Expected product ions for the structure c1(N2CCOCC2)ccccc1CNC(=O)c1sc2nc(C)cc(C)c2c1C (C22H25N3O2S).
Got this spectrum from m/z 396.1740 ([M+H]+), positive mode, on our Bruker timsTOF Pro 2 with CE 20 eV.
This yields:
164.1077=11 (C10H14NO+)
176.1078=79 (C11H14NO+)
204.0484=17 (C11H10NOS+)
233.0750=21 (C12H13N2OS+)
396.1753=100 (C22H26N3O2S+)
